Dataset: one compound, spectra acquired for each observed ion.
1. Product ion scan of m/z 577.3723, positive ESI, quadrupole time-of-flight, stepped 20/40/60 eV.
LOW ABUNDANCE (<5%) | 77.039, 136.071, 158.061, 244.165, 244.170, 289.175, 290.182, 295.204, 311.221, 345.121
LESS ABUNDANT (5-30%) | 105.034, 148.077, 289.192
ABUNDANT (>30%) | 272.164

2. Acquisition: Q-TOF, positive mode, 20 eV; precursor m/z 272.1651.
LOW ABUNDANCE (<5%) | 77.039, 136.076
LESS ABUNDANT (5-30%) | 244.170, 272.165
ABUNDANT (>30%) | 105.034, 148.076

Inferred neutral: 288.1825 from 577.3723 as [2M+H]+, 288.1844 from 272.1651 as [M+H-NH3]+
1. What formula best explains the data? C17H24N2O2
2. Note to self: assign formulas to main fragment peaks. from the [M+H-NH3]+ precursor, 244.170 C16H22NO+; 148.076 C9H10NO+; 136.076 C8H10NO+; 105.034 C7H5O+; 77.039 C6H5+
3. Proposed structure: NC(=O)CN(CCC1CCCCC1)C(=O)c1ccccc1
4. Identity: 2-[N-(2-cyclohexylethyl)-1-phenylformamido]acetamide
